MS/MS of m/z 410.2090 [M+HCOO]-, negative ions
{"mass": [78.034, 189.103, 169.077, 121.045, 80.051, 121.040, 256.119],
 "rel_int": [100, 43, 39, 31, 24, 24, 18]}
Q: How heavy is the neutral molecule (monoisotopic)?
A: 365.2103
Q: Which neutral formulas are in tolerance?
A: C13H29FN7O2P (+1.0 ppm), C22H27N3O2 (+1.3 ppm), C14H28F5N3O2 (+1.7 ppm), C12H25F2N9O2 (+2.4 ppm), C18H23N9 (+8.6 ppm); 35 CHNOPSFCl formulas within 10 ppm
Q: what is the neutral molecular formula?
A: C22H27N3O2
Q: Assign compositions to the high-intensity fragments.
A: 189.103 C11H13N2O-, 169.077 C11H9N2-, 121.040 C6H5N2O-, 80.051 C5H6N-, 78.034 C5H4N-
Q: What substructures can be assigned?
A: amide; benzene ring; pyridine; piperidine
Q: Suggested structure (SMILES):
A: N1(C(=O)c2ccncc2)CCC(C(=O)NCC(CC)c2ccccc2)CC1
Q: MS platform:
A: Bruker timsTOF Pro 2
Q: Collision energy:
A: 60 eV
Q: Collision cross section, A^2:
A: 217.8
